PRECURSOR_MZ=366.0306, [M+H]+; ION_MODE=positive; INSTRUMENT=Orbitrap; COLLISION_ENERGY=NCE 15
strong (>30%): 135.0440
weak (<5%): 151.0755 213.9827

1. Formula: C17H13Cl2NO4
2. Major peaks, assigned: 213.9827 C9H6Cl2NO+, 135.0440 C8H7O2+
3. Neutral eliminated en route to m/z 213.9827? C8H8O3
4. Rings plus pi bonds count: 11
5. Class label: Carbonyl compounds
6. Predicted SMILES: COc1ccc(C(=O)CC2(O)C(=O)Nc3c(Cl)ccc(Cl)c32)cc1
7. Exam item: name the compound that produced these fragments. YK-4-279
